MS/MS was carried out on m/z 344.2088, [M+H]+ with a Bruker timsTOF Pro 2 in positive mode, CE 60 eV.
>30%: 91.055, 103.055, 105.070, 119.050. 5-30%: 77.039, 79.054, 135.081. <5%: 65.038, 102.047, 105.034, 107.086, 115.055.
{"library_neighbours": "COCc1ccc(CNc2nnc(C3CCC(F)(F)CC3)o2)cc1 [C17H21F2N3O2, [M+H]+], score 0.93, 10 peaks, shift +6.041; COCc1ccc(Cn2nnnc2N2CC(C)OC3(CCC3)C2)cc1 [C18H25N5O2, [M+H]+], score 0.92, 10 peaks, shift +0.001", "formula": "C18H25N5O2", "fragments": "135.081 C9H11O+; 119.050 C8H7O+; 105.070 C8H9+; 103.055 C8H7+; 91.055 C7H7+; 79.054 C6H7+; 77.039 C6H5+; 65.038 C5H5+", "smiles": "COCc1ccc(Cn2nnnc2N2CCOCC3(CCC3)C2)cc1"}
